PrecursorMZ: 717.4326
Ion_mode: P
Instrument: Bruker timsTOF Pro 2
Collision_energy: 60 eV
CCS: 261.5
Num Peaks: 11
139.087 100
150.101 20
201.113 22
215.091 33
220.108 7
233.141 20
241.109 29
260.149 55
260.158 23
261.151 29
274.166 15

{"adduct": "[2M+H]+", "formula": "C18H26N6O2", "fragments": "260.149 C13H18N5O+; 241.109 C13H13N4O+; 215.091 C11H11N4O+; 201.113 C11H13N4+; 139.087 C7H11N2O+", "groups": "lactam, methoxy, secondary amine, pyrazole", "smiles": "O(C)CCn1cc(CNC2CC(=O)N(C3CC3)C2c2ccnn2C)cn1"}
